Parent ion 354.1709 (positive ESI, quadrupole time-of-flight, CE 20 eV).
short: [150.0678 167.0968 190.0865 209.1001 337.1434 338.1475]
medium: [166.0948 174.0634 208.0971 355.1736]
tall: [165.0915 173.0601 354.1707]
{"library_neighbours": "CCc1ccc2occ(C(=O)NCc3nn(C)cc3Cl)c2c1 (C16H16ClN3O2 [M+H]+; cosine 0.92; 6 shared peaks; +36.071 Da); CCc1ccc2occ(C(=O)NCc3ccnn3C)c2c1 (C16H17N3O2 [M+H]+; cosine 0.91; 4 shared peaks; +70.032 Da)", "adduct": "[M+H]+", "candidate_formulas": "C21H23NO4 (+2.6 ppm), C15H24N5O3P (+5.5 ppm), C15H28ClNO6 (+8.8 ppm); 49 CHNOPSFCl formulas within 10 ppm", "formula": "C21H23NO4", "fragments": "337.1434 C21H21O4+, 208.0971 C11H14NO3+, 173.0601 C11H9O2+, 165.0915 C10H13O2+, 150.0678 C9H10O2+", "smiles": "COc1ccc(CCNC(=O)c2oc3ccc(C)cc3c2C)cc1OC"}
